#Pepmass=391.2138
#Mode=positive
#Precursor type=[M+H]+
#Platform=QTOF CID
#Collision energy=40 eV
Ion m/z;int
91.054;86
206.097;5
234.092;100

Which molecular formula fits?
C23H26N4O2
Resolved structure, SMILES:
CNC(=O)CN1CCN(C(=O)c2cn(Cc3ccccc3)c3ccccc23)CC1
